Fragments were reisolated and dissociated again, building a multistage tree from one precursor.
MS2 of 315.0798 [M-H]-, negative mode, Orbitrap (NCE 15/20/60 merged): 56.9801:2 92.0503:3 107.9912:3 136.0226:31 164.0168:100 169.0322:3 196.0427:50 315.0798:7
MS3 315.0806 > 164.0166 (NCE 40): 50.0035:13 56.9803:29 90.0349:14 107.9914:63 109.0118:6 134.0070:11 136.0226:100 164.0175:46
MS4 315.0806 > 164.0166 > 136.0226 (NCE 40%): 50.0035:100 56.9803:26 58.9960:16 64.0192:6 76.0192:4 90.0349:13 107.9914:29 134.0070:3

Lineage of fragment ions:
C16H15N2O3S- -(C8H9NO2)-> C8H6NOS- -(CO)-> C7H6NS-
{"formula": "C16H16N2O3S", "smiles": "COC(=O)c1c(NC(=O)Nc2ccccc2)sc2c1CCC2"}
